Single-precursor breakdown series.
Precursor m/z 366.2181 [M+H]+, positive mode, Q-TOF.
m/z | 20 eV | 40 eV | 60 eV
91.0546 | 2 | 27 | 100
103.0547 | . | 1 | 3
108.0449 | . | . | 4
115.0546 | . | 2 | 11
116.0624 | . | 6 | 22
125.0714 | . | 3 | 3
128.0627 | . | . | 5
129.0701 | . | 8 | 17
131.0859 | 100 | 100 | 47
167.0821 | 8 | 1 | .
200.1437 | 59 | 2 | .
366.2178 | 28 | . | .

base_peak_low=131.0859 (C10H11+); base_peak_high=91.0546 (C7H7+)
FRAGMENTS	200.1437 C14H18N+; 131.0859 C10H11+; 129.0701 C10H9+; 116.0624 C9H8+; 115.0546 C9H7+; 91.0546 C7H7+
FORMULA	C22H27N3O2
SMILES	C1(Oc2ccnc(CNC(C)=O)c2)CCN(CC(C)=Cc2ccccc2)C1
